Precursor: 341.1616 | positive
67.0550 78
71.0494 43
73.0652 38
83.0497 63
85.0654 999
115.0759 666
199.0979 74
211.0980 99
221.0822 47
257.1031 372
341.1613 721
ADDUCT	[M+H]+
NEUTRAL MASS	340.1535
CANDIDATE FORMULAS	C18H20N4O3 (+2.3 ppm), C12H21N8O2P (+5.3 ppm), C13H29ClN4S2 (+6.2 ppm), C17H24O7 (+6.2 ppm); 48 CHNOPSFCl formulas within 10 ppm
FORMULA	C18H20N4O3
FRAGMENTS	257.1031 C13H13N4O2+; 211.0980 C12H11N4+; 115.0759 C6H11O2+; 85.0654 C5H9O+; 67.0550 C5H7+
SMILES	Cc1c(C#N)nn(-c2ccccc2)c1NC(=O)COCC1CCCO1
INSTRUMENT	Bruker timsTOF Pro 2
COLLISION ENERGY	20 eV
CCS	258.4
